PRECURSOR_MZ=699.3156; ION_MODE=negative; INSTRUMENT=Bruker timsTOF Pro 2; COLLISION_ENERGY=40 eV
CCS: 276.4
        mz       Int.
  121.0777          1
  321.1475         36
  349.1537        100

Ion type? [2M-H]-
Which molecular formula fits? C17H18N8O
Substructures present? amide, benzene ring, piperidine
SMILES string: C1CN(c2cnccn2)CCC1C(=O)Nc1ccc(-c2nnn[nH]2)cc1
